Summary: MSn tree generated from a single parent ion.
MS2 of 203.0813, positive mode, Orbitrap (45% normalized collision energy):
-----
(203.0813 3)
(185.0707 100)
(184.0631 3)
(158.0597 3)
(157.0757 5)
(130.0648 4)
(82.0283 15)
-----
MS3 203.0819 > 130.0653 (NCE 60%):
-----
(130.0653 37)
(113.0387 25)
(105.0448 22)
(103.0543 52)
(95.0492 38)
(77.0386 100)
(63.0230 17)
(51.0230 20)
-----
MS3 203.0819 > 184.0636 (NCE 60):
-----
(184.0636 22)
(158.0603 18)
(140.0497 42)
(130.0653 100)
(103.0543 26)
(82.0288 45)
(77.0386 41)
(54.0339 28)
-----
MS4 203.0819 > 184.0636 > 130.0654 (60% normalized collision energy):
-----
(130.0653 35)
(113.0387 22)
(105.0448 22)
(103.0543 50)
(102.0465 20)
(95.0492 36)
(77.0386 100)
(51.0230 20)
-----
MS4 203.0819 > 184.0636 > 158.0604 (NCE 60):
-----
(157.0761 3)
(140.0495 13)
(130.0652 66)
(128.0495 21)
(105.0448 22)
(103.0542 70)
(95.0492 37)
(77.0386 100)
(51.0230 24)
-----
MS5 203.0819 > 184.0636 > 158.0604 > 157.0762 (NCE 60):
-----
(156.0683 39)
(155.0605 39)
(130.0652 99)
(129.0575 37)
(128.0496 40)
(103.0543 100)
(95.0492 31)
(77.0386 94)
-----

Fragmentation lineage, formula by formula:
C11H11N2O2+ -(H3O)-> C11H8N2O+ -(CN)-> C10H8NO+
What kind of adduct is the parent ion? [M+H]+. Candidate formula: C11H10N2O2. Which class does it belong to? Diazanaphthalenes / Benzodiazines. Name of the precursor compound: Vasicinone. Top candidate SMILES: O=c1c2ccccc2nc2n1CCC2O.
